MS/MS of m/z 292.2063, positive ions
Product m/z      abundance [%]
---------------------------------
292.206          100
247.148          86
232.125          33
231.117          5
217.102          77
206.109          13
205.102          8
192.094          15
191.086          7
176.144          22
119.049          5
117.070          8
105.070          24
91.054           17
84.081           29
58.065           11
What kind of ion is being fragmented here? [M+H]+. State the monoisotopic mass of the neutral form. 291.1987. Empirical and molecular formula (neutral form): C21H25N. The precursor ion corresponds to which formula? C21H26N+. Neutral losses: C2H7N (dimethylamine or ethylamine) to 247.148. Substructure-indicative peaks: 58.065 = dimethyliminium. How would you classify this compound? Anthracenes. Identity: Melitracen. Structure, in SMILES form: CN(C)CCC=C1c2ccccc2C(C)(C)c2ccccc21. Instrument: Orbitrap ID-X. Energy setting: merged NCE 20/30/60.
